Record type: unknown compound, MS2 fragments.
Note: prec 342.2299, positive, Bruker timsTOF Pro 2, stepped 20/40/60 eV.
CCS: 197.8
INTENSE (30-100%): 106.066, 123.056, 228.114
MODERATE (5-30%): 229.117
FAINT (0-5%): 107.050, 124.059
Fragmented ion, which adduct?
[M+H]+
Mass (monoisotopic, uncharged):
341.2216
Which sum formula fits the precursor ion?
C19H28N5O+
Major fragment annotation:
228.114 C13H14N3O+; 123.056 C6H7N2O+; 106.066 C7H8N+
What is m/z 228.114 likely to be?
C13H14N3O+
Which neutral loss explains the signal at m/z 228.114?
C6H14N2
What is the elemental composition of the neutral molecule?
C19H27N5O
Calculate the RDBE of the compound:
9
Which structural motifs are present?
amide; tertiary amine; benzene ring; piperazine; pyrazole
SMILES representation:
CCc1cc(C(=O)Nc2ccc(CN3CCN(CC)CC3)cc2)[nH]n1
